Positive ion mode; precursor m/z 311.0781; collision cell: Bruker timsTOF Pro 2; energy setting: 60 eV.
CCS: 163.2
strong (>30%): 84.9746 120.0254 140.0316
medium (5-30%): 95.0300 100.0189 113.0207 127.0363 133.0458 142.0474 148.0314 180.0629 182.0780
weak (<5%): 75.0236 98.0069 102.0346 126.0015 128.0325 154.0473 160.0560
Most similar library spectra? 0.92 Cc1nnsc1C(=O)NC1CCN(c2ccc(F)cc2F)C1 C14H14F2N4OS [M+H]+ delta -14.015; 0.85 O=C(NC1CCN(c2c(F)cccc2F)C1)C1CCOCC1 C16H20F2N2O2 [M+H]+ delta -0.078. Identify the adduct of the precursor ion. [M+H]+. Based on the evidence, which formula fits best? C13H12F2N4OS. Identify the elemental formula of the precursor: C13H13F2N4OS+. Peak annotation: 142.0474 C7H6F2N+, 140.0316 C7H4F2N+, 113.0207 C6H3F2+. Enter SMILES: O=C(NC1CCN(c2c(F)cccc2F)C1)c1csnn1.
